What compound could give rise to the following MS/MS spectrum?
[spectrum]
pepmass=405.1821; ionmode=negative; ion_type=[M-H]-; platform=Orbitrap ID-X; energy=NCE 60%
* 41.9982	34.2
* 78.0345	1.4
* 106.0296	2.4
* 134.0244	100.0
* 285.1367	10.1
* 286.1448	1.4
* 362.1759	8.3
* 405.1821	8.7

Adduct [M-H]- -> M = 405.1821 + 1.0073 = 406.1894 Da
5 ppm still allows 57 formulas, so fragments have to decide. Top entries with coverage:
C24H26N2O4 +0.3 ppm, 100%
C14H24F2N8O4 +1.3 ppm, 100%
C17H26N8O2S -1.4 ppm, 100%
C16H30N4O6S +1.9 ppm, 100%
C19H27ClN6O2 +2.4 ppm, 100%
Fragment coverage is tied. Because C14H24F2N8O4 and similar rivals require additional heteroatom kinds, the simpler C24H26N2O4 is chosen (+0.3 ppm; RDBE 13).
Proposed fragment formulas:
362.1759 C23H24NO3-, loss of isocyanic acid (CHNO)
285.1367 C17H19NO3-, loss of C7H6NO
134.0244 C7H4NO2-, loss of C17H21NO2
41.9982 CNO-, loss of C23H25NO3; cyanate
Candidate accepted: NC(=O)c1cccc(Oc2ccc(NC(=O)C34CC5CC(CC(O)(C5)C3)C4)cc2)c1, C24H26N2O4.
